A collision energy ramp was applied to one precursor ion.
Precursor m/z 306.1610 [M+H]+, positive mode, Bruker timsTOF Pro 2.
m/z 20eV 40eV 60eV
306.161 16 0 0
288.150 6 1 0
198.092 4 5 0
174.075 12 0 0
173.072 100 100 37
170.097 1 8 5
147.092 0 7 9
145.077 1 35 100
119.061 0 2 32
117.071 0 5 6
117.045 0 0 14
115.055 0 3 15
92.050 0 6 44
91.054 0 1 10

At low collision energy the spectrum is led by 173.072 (C10H9N2O+); at high energy, 145.077 (C9H9N2+) takes over.
Q: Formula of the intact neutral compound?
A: C19H19N3O
Q: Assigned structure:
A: Cc1cccc2nc(CN3CCc4ccccc4C3)cc(=O)n12
